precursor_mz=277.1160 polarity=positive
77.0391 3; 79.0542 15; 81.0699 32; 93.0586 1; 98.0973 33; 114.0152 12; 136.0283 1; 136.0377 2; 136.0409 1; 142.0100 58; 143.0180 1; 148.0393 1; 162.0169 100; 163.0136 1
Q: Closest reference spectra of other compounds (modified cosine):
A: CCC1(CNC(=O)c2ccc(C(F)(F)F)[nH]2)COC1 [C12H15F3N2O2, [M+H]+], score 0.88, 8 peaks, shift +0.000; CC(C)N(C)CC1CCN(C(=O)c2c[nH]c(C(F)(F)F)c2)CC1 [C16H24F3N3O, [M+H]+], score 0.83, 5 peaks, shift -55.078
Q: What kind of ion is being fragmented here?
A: [M+H]+
Q: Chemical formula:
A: C12H15F3N2O2
Q: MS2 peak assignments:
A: 162.0169 C6H3F3NO+, 142.0100 C6H2F2NO+, 98.0973 C6H12N+
Q: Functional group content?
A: amide; alcohol; trifluoromethyl
Q: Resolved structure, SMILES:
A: O=C(NCC1CCCC1O)c1ccc(C(F)(F)F)[nH]1
Q: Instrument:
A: Bruker timsTOF Pro 2
Q: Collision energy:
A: 40 eV
Q: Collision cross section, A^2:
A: 160.6
